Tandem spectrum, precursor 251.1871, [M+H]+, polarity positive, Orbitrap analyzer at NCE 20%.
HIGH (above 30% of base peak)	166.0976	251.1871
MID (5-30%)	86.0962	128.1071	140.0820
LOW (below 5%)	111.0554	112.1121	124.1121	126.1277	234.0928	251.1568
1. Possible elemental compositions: C13H22N4O (+1.8 ppm), C10H23FN4O2 (-2.7 ppm), C11H27N2O2P (-4.8 ppm)
2. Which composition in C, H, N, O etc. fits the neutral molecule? C13H22N4O
3. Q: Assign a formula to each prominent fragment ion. 166.0976 C8H12N3O+, 140.0820 C6H10N3O+, 86.0962 C5H12N+
4. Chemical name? 3-cyclopropyl-3-ethyl-1-(1-ethyl-3,5-dimethyl-1H-pyrazol-4-yl)urea
5. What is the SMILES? CCN(C(=O)Nc1c(C)nn(CC)c1C)C1CC1
